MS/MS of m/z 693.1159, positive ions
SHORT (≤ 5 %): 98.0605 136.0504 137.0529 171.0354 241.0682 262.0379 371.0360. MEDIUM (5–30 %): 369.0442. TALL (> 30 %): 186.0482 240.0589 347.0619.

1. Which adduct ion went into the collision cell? [2M+H]+
2. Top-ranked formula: C12H12F2N4O4S
3. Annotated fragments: 347.0619 C12H13F2N4O4S+
4. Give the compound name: 5-{3-[5-(difluoromethoxy)pyridin-2-yl]-1,2,4-oxadiazol-5-yl}-2-methyl-1lambda6,2-thiazolidine-1,1-dione
5. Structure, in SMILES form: CN1CCC(c2nc(-c3ccc(OC(F)F)cn3)no2)S1(=O)=O
6. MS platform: Bruker timsTOF Pro 2
7. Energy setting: 60 eV
8. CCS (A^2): 234.3
